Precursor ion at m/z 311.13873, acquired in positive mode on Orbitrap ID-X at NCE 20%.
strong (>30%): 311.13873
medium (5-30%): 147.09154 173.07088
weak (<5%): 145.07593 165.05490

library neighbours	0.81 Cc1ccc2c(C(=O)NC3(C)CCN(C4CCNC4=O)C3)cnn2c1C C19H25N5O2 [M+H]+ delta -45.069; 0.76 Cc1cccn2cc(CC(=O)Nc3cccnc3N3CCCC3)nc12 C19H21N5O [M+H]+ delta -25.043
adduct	[M+H]+
candidate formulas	C16H20F2N2S (-0.2 ppm), C18H18N2O3 (-0.9 ppm), C14H22F3O2P (+1.6 ppm), C13H21F3N2OS (-3.9 ppm); 21 CHNOPSFCl formulas within 5 ppm
formula	C18H18N2O3
fragments	173.07088 C10H9N2O+, 147.09154 C9H11N2+
class	Organic oxygen compounds > Organooxygen compounds
smiles	CCc1cc(C(=O)Cc2nc3ccccc3n2C)c(O)cc1O
